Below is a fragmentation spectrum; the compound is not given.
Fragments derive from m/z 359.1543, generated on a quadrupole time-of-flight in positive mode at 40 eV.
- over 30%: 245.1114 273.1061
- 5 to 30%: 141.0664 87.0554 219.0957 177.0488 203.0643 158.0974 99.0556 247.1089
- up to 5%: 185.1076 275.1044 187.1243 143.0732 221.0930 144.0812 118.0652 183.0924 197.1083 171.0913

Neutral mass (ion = [M+H]+): 359.1543 - 1.0073 = 358.1470 Da.
Accurate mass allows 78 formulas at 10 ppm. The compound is C18H22N4O2S (+1.9 ppm, 10 rings plus double bonds).
Fragment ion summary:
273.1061 C15H17N2OS+, loss of C3H6N2O
245.1114 C14H17N2S+, loss of C4H6N2O2
219.0957 C12H15N2S+, loss of C6H8N2O2
141.0664 C6H9N2O2+, loss of C12H14N2S
87.0554 C3H7N2O+, loss of C15H16N2OS
Rough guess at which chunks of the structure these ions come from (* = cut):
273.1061 *C(=O)C(C)Sc1nccn1-c1ccccc1C(C)C
245.1114 *C(C)Sc1nccn1-c1ccccc1C(C)C
219.0957 *Sc1nccn1-c1ccccc1C(C)C
141.0664 *C(C)C(=O)N1CCNC1=O
Verdict: 1-[2-({1-[2-(propan-2-yl)phenyl]-1H-imidazol-2-yl}sulfanyl)propanoyl]imidazolidin-2-one, formula C18H22N4O2S, SMILES CC(Sc1nccn1-c1ccccc1C(C)C)C(=O)N1CCNC1=O.
